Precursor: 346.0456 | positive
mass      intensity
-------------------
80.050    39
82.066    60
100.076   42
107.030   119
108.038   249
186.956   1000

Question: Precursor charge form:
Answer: [M+H]+
Question: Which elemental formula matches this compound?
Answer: C14H17BrFNO3
Question: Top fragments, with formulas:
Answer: 186.956 C7H5BrF+; 108.038 C7H5F+; 107.030 C7H4F+; 100.076 C5H10NO+; 82.066 C5H8N+
Question: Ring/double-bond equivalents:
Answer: 6
Question: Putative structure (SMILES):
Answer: COC1CC(CO)N(C(=O)Cc2ccc(F)cc2Br)C1
Question: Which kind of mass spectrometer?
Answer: Bruker timsTOF Pro 2
Question: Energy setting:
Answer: 60 eV
Question: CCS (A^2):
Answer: 164.9
